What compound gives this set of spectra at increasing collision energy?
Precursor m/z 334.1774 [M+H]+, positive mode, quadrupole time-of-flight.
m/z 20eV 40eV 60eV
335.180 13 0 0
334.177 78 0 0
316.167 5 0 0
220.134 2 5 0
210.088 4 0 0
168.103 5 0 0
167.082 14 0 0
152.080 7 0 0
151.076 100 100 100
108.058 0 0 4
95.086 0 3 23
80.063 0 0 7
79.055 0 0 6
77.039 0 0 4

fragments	167.082 C8H11N2O2+, 151.076 C9H11O2+, 95.086 C7H11+
formula	C17H23N3O4
smiles	CCc1cc(C(=O)NC2COCC2Oc2cnn(C)c2)oc1CC
name	4,5-diethyl-N-[(3S,4S)-4-[(1-methyl-1H-pyrazol-4-yl)oxy]oxolan-3-yl]furan-2-carboxamide
